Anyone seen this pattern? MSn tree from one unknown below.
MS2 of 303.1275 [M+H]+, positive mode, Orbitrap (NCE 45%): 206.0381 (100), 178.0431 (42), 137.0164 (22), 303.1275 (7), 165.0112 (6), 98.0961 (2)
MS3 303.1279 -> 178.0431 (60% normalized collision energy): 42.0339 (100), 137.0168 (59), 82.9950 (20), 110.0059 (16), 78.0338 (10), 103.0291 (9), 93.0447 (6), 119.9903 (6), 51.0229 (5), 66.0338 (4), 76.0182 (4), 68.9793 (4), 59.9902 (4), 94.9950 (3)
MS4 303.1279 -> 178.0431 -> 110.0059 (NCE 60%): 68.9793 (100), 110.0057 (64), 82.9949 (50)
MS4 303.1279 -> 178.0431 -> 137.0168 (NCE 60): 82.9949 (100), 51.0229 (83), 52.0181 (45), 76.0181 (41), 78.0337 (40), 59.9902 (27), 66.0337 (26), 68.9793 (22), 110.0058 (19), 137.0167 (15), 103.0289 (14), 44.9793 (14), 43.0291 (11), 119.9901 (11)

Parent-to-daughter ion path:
C15H19N4OS+ -(C7H11NO)-> C8H8N3S+ -(C2H3N)-> C6H5N2S+
Question: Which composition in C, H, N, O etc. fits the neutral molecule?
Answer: C15H18N4OS
Question: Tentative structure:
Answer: Cc1nc(N)c2c(C)c(C(=O)N3CCCC4CC43)sc2n1
